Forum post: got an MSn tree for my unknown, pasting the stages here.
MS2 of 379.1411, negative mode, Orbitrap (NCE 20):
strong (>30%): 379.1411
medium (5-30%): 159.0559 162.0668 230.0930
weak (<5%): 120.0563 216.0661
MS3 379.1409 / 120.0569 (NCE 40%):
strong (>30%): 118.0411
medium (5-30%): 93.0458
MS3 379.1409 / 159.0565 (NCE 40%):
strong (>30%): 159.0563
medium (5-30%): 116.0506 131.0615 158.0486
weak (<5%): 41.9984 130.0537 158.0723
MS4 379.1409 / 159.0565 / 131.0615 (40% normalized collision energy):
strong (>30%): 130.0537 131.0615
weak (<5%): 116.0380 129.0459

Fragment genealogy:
C20H19N4O4-, minus C14H13NO4 gives C6H6N3-
C20H19N4O4-, minus C11H12N2O3 gives C9H7N2O-, minus CO gives C8H7N2-
- Precursor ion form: [M-H]-
- Molecular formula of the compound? C20H20N4O4
- Connectivity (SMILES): COc1ccccc1N1CC(C(=O)N2CCC(=O)Nc3ccncc32)CC1=O
